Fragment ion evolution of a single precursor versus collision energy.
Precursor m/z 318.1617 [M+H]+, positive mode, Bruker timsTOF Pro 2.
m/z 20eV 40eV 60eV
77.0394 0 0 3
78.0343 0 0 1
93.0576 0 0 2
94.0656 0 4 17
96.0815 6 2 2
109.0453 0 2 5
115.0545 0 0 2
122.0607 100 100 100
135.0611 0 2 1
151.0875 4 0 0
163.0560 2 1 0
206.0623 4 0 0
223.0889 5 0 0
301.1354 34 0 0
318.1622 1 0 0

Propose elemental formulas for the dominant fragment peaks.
301.1354 C17H18FN2O2+; 94.0656 C6H8N+
What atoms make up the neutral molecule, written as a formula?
C17H20FN3O2
Tentative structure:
Cc1ccc(C(=O)NCC(Cc2ccc(F)cc2)C(N)=O)n1C
